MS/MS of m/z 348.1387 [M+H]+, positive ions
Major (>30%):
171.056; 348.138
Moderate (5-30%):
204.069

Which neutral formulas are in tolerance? C17H21N3O3S (+3.1 ppm), C15H23F2N3S2 (+3.7 ppm), C10H24ClFN5O3P (+7.2 ppm), C10H26N3O6PS (+9.9 ppm); 72 CHNOPSFCl formulas within 10 ppm. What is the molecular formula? C17H21N3O3S. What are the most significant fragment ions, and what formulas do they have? 204.069 C8H14NO3S+; 171.056 C10H7N2O+. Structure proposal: CS(=O)(=O)CC1CCCN(C(=O)c2cnn(-c3ccccc3)c2)C1. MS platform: Bruker timsTOF Pro 2. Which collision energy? 20 eV.
